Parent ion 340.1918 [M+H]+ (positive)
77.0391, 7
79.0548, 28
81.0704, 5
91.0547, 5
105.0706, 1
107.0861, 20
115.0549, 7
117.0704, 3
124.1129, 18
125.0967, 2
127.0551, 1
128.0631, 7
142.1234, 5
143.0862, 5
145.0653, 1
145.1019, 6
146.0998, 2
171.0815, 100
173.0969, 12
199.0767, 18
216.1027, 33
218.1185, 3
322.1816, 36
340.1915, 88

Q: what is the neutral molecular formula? C21H25NO3. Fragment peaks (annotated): 322.1816 C21H24NO2+, 216.1027 C13H14NO2+, 199.0767 C13H11O2+, 173.0969 C12H13O+, 171.0815 C12H11O+, 124.1129 C8H14N+, 107.0861 C8H11+, 79.0548 C6H7+. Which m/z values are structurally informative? 77.0391 = phenyl. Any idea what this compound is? N-[3-(hydroxymethyl)bicyclo[2.2.1]heptan-2-yl]-2-{5H,6H,7H-indeno[5,6-b]furan-3-yl}acetamide. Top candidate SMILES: O=C(Cc1coc2cc3c(cc12)CCC3)NC1C2CCC(C2)C1CO. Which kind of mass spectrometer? Bruker timsTOF Pro 2. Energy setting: stepped 20/40/60 eV. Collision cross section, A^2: 183.3.
